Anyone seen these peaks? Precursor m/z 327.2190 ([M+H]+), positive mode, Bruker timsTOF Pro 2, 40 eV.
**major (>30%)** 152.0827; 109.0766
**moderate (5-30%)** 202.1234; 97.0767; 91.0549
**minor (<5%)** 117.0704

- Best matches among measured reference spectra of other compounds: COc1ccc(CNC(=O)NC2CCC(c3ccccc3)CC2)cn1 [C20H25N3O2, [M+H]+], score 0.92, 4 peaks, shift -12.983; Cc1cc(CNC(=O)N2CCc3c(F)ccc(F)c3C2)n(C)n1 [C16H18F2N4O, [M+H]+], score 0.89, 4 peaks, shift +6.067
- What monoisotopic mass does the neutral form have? 326.2107
- Possible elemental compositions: C11H28ClFN8 (+2.4 ppm), C19H26N4O (+3.3 ppm), C13H28F2N4O3 (-3.8 ppm), C9H24F2N10O (+4.5 ppm), C18H30O5 (+7.4 ppm); 19 CHNOPSFCl formulas within 10 ppm
- What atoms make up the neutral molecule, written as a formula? C19H26N4O
- Formula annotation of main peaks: 202.1234 C13H16NO+, 152.0827 C7H10N3O+, 109.0766 C6H9N2+
- Functional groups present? urea, benzene ring, pyrrolidine, pyrazole
- Tentative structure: Cc1cc(CNC(=O)N2CCCC2(C)Cc2ccccc2)n(C)n1
- State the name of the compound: 2-benzyl-N-[(1,3-dimethyl-1H-pyrazol-5-yl)methyl]-2-methylpyrrolidine-1-carboxamide
